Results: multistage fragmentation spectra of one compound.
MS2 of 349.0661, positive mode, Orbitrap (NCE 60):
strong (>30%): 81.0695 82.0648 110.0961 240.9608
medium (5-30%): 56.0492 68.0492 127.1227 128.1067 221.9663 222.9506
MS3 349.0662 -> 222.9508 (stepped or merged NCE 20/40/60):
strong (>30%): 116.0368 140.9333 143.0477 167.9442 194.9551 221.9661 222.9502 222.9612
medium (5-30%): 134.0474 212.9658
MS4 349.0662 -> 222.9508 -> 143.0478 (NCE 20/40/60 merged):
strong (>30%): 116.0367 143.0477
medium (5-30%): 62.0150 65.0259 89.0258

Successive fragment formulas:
C15H18BrN4O+ -(C7H14N2)-> C8H4BrN2O+
Adduct	[M+H]+
Formula	C15H17BrN4O
Smiles	O=C(NC1CN2CCC1CC2)c1cc(Br)cc2[nH]cnc12
